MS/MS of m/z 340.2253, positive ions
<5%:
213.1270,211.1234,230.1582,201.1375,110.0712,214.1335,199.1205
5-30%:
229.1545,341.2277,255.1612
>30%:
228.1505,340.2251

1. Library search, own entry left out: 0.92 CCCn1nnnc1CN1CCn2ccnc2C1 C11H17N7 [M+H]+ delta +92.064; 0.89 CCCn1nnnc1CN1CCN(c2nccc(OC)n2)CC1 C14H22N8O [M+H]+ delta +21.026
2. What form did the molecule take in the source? [M+H]+
3. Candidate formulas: C15H34NO5P (+1.7 ppm), C18H25N7 (+2.6 ppm), C17H35ClFNS (+5.1 ppm), C17H32F3NS (-8.1 ppm); 24 CHNOPSFCl formulas within 10 ppm
4. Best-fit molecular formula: C18H25N7
5. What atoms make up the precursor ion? C18H26N7+
6. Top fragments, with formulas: 228.1505 C14H18N3+, 213.1270 C13H15N3+, 211.1234 C14H15N2+
7. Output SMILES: CCCc1c(NCc2nnnn2C(C)C)cnn1-c1ccccc1C
8. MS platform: Bruker timsTOF Pro 2
9. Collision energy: 20 eV
10. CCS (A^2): 185.7
